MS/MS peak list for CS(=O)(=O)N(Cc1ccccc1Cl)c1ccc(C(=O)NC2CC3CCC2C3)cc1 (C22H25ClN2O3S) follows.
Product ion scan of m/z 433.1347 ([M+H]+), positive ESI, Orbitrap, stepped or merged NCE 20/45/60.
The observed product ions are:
(55.0540 : 0.05) (C4H7+);(67.0539 : 0.24) (C5H7+);(93.0695 : 0.04) (C7H9+);(95.0851 : 1.00) (C7H11+);(121.0518 : 0.04);(125.0149 : 0.57) (C7H6Cl+);(136.0755 : 0.04) (C8H10NO+);(149.0707 : 0.05);(198.0216 : 0.04) (C8H8NO3S+);(215.0496 : 0.06);(216.0574 : 0.06) (C13H11ClN+);(227.0489 : 0.05);(259.0635 : 0.14) (C14H12ClN2O+);(260.0715 : 0.15);(339.0563 : 0.37) (C15H16ClN2O3S+);(433.1341 : 0.87) (C22H26ClN2O3S+)
